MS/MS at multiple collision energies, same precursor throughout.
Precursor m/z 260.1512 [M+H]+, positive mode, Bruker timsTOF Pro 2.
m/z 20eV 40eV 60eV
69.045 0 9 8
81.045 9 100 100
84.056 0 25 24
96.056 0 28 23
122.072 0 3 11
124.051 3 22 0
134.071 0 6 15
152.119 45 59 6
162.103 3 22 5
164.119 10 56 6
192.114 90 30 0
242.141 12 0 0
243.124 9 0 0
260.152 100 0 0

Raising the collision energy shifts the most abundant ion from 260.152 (C13H18N5O+) to 81.045 (C4H5N2+).
{"fragments": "242.141 C13H16N5+; 192.114 C10H14N3O+; 164.119 C9H14N3+; 162.103 C9H12N3+; 152.119 C8H14N3+; 134.071 C7H8N3+; 124.051 C5H6N3O+; 122.072 C6H8N3+", "formula": "C13H17N5O", "smiles": "O=C(Cn1cccn1)Nc1cc(C2CCCC2)[nH]n1"}
